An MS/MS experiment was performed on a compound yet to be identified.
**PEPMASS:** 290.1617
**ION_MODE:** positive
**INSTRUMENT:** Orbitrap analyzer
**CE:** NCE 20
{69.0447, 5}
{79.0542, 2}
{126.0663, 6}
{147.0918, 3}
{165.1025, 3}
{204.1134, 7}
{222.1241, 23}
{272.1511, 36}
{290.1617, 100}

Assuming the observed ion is [M+H]+, M is 290.1617 - 1.0073 = 289.1544 Da.
8 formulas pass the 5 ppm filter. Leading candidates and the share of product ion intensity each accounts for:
C14H19N5O2 +1.9 ppm, 100%
C11H20FN5O3 -2.1 ppm, 19%
C14H27NOS2 +3.5 ppm, 45%
C12H24N3O3P -3.8 ppm, 19%
Unlike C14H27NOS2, C14H19N5O2 can explain m/z 222.1241, namely as C11H16N3O2+.
Result: C14H19N5O2 explains the most MS/MS signal at +1.9 ppm, RDBE 8.
Reading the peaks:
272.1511 C14H18N5O+, loss of water (H2O)
222.1241 C11H16N3O2+, loss of C3H4N2
204.1134 C11H14N3O+, loss of C3H6N2O
165.1025 C9H13N2O+, loss of C5H7N3O
147.0918 C9H11N2+, loss of C5H9N3O2
126.0663 C5H8N3O+, loss of C9H12N2O
69.0447 C3H5N2+, loss of C11H15N3O2
Putative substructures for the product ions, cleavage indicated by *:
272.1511 *C1CC(Cn2cccn2)CC1Nc1nc(C)cc(=O)[nH]1
222.1241 *CC1CC(O)C(Nc2nc(C)cc(=O)[nH]2)C1
204.1134 *CC1CC(*)C(Nc2nc(C)cc(=O)[nH]2)C1
165.1025 *C1CC(Cn2cccn2)CC1O
Answer: C14H19N5O2, Cc1cc(=O)[nH]c(NC2CC(Cn3cccn3)CC2O)n1
